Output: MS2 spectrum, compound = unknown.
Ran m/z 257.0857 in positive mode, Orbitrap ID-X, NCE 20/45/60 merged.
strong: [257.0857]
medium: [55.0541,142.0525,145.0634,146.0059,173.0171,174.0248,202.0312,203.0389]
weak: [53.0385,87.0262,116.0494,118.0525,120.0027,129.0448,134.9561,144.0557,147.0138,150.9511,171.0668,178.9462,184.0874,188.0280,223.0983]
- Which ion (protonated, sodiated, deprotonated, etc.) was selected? [M+H]+
- MolecularFormula: C13H12N4S
- Candidate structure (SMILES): c12nnc(SCC(=C)C)nc1[nH]c1ccccc12
- What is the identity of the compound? Rbin-1
